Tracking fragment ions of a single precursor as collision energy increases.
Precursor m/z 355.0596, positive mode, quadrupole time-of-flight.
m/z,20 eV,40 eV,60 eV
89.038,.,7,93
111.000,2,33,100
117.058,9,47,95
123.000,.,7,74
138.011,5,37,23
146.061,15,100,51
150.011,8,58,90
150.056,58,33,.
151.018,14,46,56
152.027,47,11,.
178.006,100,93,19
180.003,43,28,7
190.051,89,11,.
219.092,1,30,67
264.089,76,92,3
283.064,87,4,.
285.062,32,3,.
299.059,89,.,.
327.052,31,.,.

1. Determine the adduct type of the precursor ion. [M+H]+
2. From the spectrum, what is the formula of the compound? C17H11ClN4O3
3. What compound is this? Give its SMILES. n1nn(-c2cccc(Cl)c2)cc1C(=O)Nc1ccc2c(c1)C(=O)OC2
